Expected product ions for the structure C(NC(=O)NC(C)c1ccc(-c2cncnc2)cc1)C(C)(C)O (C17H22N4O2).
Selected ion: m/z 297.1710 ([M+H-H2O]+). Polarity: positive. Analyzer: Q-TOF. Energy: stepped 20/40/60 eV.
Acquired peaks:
297.1717=31 = C17H21N4O+ | 226.0968=3 = C13H12N3O+ | 183.0921=100 = C12H11N2+ | 182.0834=3 = C12H10N2+ | 181.0763=3 = C12H9N2+ | 168.0681=24 = C11H8N2+ | 156.0809=28 | 155.0729=3 | 154.0647=4 = C11H8N+ | 142.0640=2 | 141.0550=2 | 129.0698=47 | 128.0619=44 | 127.0542=19 | 115.0869=50 = C5H11N2O+ | 115.0543=6 | 103.0536=2 = C8H7+ | 72.0810=39 = C4H10N+
